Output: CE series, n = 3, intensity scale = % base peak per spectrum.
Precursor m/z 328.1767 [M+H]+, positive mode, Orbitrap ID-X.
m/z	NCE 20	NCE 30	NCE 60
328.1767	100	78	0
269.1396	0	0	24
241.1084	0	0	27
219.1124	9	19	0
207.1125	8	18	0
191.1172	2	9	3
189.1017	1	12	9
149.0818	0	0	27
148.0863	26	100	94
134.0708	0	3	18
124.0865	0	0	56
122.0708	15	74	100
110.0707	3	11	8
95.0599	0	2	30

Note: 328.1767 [C17H22N5O2+] is the top peak at low CE, replaced by 122.0708 [C6H8N3+] once the energy is high.
Formula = C17H21N5O2
Smiles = Cc1ccc(N2CC(N(C)C(=O)c3noc4c3CCCC4)C2)nn1
